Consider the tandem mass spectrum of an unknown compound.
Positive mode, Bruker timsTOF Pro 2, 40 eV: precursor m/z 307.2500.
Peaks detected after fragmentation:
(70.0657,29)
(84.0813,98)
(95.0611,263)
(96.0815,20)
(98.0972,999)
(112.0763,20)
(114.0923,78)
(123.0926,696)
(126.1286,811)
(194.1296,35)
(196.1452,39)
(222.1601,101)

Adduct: [M+H]+
Neutral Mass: 306.2420
Formula: C17H30N4O
Rdbe: 5
Smiles: Cn1cc(C2(C)CN(CCCN3CCCCC3)CCO2)cn1
Name: 2-methyl-2-(1-methyl-1H-pyrazol-4-yl)-4-[3-(piperidin-1-yl)propyl]morpholine
